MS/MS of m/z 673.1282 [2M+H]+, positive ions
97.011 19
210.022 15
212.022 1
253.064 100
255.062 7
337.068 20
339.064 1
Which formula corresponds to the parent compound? C15H16N2O3S2
Assign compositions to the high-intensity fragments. 253.064 C11H13N2O3S+; 210.022 C9H8NO3S+; 97.011 C5H5S+
Substructures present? lactam; sulfonamide; benzene ring; thiophene
Structure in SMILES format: c1cc(CN(C)S(=O)(=O)c2ccc3c(c2)C(=O)NCC3)cs1
Instrument: Bruker timsTOF Pro 2
Which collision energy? 40 eV
CCS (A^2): 239.6
